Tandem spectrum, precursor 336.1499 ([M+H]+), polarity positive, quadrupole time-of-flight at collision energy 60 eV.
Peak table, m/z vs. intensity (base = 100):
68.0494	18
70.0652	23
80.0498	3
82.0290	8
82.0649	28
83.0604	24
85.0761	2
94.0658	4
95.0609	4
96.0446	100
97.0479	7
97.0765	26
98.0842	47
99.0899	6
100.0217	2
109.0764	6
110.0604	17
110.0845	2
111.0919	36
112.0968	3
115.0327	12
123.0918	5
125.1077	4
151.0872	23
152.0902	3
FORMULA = C15H21N5O2S
PRECURSOR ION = C15H22N5O2S+
SMILES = c1(C)cc(CN2CCN(CC(=O)Nc3nc(C)cs3)CC2)on1
